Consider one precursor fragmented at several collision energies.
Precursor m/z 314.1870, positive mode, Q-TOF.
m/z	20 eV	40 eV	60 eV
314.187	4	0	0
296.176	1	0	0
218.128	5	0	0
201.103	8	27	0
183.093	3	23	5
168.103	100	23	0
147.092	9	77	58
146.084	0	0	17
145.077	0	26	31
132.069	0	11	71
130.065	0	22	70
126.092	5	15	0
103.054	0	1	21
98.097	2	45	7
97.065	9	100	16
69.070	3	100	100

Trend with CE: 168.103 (C9H14NO2+) dominant early, 69.070 (C5H9+) dominant late.
{"adduct": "[M+H]+", "formula": "C18H23N3O2", "smiles": "C1CCCC1C(=O)NCCC(=O)Nc1ccc2[nH]c(C)cc2c1"}
